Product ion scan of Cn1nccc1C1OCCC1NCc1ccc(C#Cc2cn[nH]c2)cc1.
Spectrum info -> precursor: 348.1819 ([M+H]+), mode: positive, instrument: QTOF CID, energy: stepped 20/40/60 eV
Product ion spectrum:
181.0770/100[C12H9N2+] 127.0552/9[C10H7+] 152.0627/8[C12H8+] 348.1829/3[C20H22N5O+] 154.0664/3[C11H8N+].
